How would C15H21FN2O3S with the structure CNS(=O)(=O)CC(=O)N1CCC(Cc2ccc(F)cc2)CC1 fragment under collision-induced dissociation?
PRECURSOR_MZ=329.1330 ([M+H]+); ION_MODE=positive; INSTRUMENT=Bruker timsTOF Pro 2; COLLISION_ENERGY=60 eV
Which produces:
x <- c(70.0654, 82.0653, 83.0293, 96.0812, 109.0451, 115.0544, 123.0611, 133.0448, 135.0609, 147.0603, 149.0767, 206.1338)
intensity <- c(2, 3, 6, 3, 100, 3, 3, 2, 8, 3, 3, 2)
